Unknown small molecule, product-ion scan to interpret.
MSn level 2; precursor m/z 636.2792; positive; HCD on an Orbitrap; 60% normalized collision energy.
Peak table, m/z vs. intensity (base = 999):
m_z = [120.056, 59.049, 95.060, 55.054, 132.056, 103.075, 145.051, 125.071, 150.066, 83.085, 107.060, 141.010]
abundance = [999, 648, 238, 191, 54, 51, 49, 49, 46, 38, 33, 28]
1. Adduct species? [M]+
2. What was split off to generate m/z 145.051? C23H38ClNO8
3. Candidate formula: C30H43ClN5O8+
4. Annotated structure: COCCOCCOCCOCCOC(=O)OC[n+]1ccc(NC(=NCCCCCCOc2ccc(Cl)cc2)NC#N)cc1
5. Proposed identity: Teglarinad
